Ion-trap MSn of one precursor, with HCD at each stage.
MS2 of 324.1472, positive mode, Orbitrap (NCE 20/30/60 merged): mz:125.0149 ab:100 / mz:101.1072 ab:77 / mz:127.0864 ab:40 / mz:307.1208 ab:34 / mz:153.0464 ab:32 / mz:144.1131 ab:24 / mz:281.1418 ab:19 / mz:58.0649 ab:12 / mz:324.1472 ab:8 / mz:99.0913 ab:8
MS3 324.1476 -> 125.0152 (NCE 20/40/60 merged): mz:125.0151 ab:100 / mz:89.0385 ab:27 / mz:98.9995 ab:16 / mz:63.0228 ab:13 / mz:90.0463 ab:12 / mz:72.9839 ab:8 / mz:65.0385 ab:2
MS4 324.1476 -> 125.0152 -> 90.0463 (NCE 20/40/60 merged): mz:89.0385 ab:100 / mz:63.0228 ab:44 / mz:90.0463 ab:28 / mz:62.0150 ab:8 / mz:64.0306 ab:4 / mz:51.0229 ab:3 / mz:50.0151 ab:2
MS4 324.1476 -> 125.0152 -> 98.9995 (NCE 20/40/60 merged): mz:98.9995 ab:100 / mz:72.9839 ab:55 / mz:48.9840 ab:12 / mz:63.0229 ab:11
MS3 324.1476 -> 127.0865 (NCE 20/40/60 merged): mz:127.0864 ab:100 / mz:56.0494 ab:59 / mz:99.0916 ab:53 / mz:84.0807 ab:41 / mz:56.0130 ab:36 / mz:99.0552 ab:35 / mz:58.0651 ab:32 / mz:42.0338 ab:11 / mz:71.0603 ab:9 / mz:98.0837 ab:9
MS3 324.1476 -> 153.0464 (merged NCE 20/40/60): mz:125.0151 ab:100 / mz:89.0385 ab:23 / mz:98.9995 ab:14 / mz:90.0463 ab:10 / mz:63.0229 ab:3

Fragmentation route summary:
C16H23ClN3O2+ -(C9H17N3O2)-> C7H6Cl+ -(Cl)-> C7H6+
C16H23ClN3O2+ -(C9H17N3O2)-> C7H6Cl+ -(C2H2)-> C5H4Cl+
C16H23ClN3O2+ -(C10H12ClNO)-> C6H11N2O+
C16H23ClN3O2+ -(C7H13N3O2)-> C9H10Cl+
{"adduct": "[M+H]+", "formula": "C16H22ClN3O2", "smiles": "CC(Cc1cccc(Cl)c1)C(=O)N1CCCN(C(N)=O)CC1"}
